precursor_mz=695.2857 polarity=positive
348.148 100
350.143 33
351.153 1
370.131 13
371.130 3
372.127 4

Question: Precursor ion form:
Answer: [2M+H]+
Question: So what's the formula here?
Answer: C18H22ClN3O2
Question: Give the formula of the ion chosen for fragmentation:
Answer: C36H45Cl2N6O4+
Question: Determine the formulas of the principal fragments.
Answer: 348.148 C18H23ClN3O2+
Question: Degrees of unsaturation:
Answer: 9
Question: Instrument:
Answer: Bruker timsTOF Pro 2
Question: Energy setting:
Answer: 20 eV
Question: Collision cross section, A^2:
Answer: 254.0
